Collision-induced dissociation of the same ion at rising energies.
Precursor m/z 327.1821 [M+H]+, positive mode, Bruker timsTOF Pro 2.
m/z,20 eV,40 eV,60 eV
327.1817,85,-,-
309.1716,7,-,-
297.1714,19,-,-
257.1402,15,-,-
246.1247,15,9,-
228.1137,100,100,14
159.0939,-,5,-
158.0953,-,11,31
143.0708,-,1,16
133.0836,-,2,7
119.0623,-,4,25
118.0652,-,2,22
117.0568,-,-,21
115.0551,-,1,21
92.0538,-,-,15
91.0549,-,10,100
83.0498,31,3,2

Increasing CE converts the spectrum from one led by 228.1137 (C13H14N3O+) to one led by 91.0549 (C7H7+).
What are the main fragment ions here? 297.1714 C17H21N4O+, 257.1402 C14H17N4O+, 228.1137 C13H14N3O+, 91.0549 C7H7+, 83.0498 C5H7O+
Elemental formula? C18H22N4O2
Assigned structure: c1cccc(-n2nc(C(=O)NC3C4COCC43)nc2C)c1C(C)C
